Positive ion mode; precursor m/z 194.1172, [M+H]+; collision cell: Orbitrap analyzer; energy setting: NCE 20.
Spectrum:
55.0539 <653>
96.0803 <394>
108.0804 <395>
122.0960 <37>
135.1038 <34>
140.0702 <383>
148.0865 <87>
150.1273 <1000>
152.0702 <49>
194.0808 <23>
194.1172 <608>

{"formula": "C11H15NO2", "smiles": "c1(C)c(C(=O)O)cc(C)n1CC1CC1"}
